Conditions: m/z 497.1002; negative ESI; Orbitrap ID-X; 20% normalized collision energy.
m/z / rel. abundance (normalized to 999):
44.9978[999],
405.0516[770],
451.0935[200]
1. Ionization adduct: [M+HCOO]-
2. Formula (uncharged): C21H19F3N2O4S
3. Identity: Rovazolac
4. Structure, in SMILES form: CCOC(=O)Cn1nc(C(F)(F)F)cc1-c1ccc(-c2cccc(S(C)(=O)=O)c2)cc1
